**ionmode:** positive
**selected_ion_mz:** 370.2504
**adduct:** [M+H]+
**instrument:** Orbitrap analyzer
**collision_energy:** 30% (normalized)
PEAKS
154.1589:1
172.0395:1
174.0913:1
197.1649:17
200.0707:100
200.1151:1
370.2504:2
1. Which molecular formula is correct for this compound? C22H31N3O2
2. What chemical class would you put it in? Indolecarboxylic acids and derivatives
3. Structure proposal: CCCCN1CCC(CNC(=O)c2c3n(c4ccccc24)CCCO3)CC1
4. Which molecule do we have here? Piboserod
